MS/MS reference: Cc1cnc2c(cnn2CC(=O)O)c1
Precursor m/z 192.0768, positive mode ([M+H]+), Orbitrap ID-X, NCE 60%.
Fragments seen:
strong (30-100%)	65.0383 / 146.0711 / 92.0492 / 119.0601 / 110.0598
medium (5-30%)	91.0540 / 90.0336 / 117.0571 / 145.0634 / 135.0551 / 118.0649 / 117.0446
